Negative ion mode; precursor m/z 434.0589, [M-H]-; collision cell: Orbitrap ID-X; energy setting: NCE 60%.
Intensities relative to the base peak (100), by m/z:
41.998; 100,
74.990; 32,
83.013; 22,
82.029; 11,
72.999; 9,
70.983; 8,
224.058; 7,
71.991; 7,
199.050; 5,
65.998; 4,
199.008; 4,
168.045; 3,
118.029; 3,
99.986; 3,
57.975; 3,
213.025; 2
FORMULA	C19H18ClN3O5S
SMILES	Cc1onc(-c2ccccc2Cl)c1C(=O)NC1C(=O)N2C1SC(C)(C)C2C(=O)O
NAME	cloxacillin
